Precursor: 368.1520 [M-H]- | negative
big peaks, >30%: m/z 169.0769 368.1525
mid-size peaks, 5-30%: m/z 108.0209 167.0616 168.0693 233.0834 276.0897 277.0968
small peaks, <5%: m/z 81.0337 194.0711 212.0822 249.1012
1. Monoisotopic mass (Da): 369.1590
2. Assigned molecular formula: C22H19N5O
3. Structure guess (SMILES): O=C(Nc1ccn(Cc2ccccc2)n1)c1ccc(Nc2ccncc2)cc1
4. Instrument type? Bruker timsTOF Pro 2
5. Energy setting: 20/40/60 eV combined
6. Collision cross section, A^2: 206.1
